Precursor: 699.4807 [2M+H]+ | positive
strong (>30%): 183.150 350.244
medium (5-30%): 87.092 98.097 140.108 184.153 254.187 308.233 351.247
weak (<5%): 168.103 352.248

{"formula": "C19H31N3O3", "precursor_ion": "C38H63N6O6+", "smiles": "N1(C(=O)CC2CCC2)CCC(NC(=O)C(CC2CCC2)NC(C)=O)C1", "instrument": "Bruker timsTOF Pro 2", "collision_energy": "stepped 20/40/60 eV", "ccs": "267.0"}
